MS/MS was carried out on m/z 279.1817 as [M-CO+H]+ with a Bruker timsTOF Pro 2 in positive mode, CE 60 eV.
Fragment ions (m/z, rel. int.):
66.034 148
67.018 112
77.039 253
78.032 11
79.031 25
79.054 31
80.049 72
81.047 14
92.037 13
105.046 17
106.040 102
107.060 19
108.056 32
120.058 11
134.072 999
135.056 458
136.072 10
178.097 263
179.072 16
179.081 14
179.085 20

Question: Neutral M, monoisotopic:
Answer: 306.1692
Question: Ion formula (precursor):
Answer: C14H23N4O2+
Question: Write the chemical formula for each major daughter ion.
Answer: 178.097 C9H12N3O+; 135.056 C7H7N2O+; 134.072 C7H8N3+; 108.056 C5H6N3+; 106.040 C5H4N3+; 80.049 C5H6N+; 67.018 C4H3O+; 66.034 C4H4N+
Question: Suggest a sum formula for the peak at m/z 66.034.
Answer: C4H4N+
Question: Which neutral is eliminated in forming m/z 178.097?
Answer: C5H11NO
Question: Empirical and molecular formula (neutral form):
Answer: C15H22N4O3
Question: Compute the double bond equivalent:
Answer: 7
Question: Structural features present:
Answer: amide; lactam; piperazine; pyrazole
Question: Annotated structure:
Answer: CC1Cc2c(C(=O)N3CCNC(=O)C3(C)C)n[nH]c2C(C)O1
